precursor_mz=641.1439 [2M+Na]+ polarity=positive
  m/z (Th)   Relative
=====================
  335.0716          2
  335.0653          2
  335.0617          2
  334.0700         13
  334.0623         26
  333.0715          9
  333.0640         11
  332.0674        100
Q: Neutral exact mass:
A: 309.0768
Q: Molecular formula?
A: C15H16ClNO4
Q: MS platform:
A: Bruker timsTOF Pro 2
Q: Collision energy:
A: 20 eV
Q: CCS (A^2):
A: 242.4
